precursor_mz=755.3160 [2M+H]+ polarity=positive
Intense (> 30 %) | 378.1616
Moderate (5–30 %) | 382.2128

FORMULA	C22H20FN3O2
FRAGMENTS	378.1616 C22H21FN3O2+
INSTRUMENT	Bruker timsTOF Pro 2
COLLISION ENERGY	20 eV
CCS	276.7
